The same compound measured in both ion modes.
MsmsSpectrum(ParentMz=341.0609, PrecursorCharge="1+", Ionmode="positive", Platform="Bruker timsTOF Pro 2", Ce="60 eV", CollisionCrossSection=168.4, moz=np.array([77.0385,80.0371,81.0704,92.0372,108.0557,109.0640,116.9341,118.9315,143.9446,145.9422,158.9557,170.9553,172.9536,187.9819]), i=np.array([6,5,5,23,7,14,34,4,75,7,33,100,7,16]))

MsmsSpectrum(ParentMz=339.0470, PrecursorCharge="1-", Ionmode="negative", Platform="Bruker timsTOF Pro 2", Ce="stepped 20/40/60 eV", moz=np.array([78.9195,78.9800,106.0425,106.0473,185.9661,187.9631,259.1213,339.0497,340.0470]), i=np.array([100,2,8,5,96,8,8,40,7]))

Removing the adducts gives 340.0536 from 341.0609 as [M+H]+; 340.0543 from 339.0470 as [M-H]-.
Formula	C13H17BrN4O2
Fragments	from the [M+H]+ precursor, 187.9819 C5H7BrN3+; 170.9553 C5H4BrN2+; 158.9557 C4H4BrN2+; 109.0640 C7H9O+; 92.0372 C5H4N2+
Smiles	Brc1cnc(CNC(=O)NC2CC23CCOCC3)nc1
